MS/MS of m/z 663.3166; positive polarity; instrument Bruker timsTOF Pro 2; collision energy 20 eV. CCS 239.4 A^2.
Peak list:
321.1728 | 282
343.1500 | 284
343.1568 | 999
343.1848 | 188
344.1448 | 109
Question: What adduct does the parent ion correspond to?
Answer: [2M+Na]+
Question: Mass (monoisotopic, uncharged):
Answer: 320.1649
Question: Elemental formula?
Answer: C16H21FN4O2
